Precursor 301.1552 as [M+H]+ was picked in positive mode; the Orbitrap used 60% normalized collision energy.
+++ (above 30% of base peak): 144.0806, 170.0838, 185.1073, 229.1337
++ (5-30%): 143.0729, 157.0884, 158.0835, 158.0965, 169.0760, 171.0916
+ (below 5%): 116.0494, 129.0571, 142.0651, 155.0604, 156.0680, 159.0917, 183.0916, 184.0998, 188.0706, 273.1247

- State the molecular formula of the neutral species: C17H20N2O3
- Canonical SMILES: CCOC(=O)c1cnc2ccc(C)cc2c1N1CCOCC1
